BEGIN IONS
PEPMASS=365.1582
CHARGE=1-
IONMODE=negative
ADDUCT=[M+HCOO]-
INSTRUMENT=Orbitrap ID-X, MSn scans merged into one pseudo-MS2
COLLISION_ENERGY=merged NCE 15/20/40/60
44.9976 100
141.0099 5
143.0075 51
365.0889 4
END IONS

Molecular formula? C14H20N6O3. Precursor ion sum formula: C15H21N6O5-. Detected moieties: amide; morpholine; pyrimidine. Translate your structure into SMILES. C1(C)CN(C(=O)Cn2cnc3c(nnn3CC)c2=O)CC(C)O1.
